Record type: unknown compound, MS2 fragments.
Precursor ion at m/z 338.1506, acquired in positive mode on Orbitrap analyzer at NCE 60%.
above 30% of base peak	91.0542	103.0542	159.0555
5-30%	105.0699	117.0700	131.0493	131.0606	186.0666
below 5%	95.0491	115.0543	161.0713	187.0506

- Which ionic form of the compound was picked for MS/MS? [M+H]+
- Deduce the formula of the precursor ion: C19H20N3O3+
- Name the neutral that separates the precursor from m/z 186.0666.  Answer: C9H12O2
- Identify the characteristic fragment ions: 91.0542 = benzyl/tropylium
- From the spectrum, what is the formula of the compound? C19H19N3O3
- Ring/double-bond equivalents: 12
- Groups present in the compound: amide; alcohol; benzene ring
- Give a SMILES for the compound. O=C(Cc1n[nH]c(=O)c2ccccc12)NC(CO)Cc1ccccc1
